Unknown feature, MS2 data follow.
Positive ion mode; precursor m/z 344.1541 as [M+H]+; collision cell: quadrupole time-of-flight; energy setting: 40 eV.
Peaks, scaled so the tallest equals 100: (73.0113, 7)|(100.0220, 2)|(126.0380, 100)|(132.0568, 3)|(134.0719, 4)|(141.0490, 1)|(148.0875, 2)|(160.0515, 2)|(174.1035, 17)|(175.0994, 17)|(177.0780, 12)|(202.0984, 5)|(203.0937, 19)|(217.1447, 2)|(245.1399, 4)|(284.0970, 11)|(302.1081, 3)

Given [M+H]+, one obtains M = 344.1541 - 1.0073 = 343.1468 Da.
How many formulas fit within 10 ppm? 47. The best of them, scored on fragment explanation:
C17H21N5OS +0.4 ppm, 100%
C16H25NO5S +4.3 ppm, 99%
C15H26N3O2PS -4.4 ppm, 100%
C16H26ClN3OS -4.9 ppm, 98%
C10H26N5O4PS +7.3 ppm, 97%
The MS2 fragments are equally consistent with C17H21N5OS and with C15H26N3O2PS; C17H21N5OS is the formula (+0.4 ppm, RDBE 10).
Diagnostic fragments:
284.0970 C14H14N5S+, loss of C3H8O
245.1399 C13H17N4O+, loss of C4H5NS
203.0937 C10H11N4O+, loss of C7H11NS
202.0984 C11H12N3O+, loss of C6H10N2S
177.0780 C8H9N4O+, loss of C9H13NS
175.0994 C9H11N4+, loss of C8H11NOS
174.1035 C10H12N3+, loss of C7H10N2OS
134.0719 C7H8N3+, loss of C10H14N2OS
126.0380 C6H8NS+, loss of C11H14N4O
Confirmed: Cc1cc(C(=O)NC(C)c2ncc(C)s2)c2cnn(C(C)C)c2n1 (C17H21N5OS).
